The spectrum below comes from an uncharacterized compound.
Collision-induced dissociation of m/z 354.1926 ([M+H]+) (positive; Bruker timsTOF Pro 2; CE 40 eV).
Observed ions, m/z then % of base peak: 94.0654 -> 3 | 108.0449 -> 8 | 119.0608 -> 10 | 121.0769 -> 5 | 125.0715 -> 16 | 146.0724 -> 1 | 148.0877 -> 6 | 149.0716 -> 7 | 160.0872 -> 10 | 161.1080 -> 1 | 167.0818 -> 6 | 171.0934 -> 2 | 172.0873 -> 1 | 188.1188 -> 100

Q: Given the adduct [M+H]+, what is the neutral mass? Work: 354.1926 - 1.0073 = 353.1853 Da.
formula_candidates=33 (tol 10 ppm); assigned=C19H23N5O2; error=+0.4 ppm; rdbe=11
Consistent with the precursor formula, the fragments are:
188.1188 C11H14N3+, loss of C8H10N2O2
167.0818 C8H11N2O2+, loss of C11H13N3
160.0872 C9H10N3+, loss of C10H14N2O2
149.0716 C8H9N2O+, loss of C11H15N3O
148.0877 C8H10N3+, loss of C11H14N2O2
125.0715 C6H9N2O+, loss of C13H15N3O
121.0769 C7H9N2+, loss of C12H15N3O2
119.0608 C7H7N2+, loss of C12H17N3O2
108.0449 C6H6NO+, loss of C13H18N4O
Formula C19H23N5O2 - structure CC(=O)NCc1cc(OC2CCN(c3ccnc(C4CC4)n3)C2)ccn1.
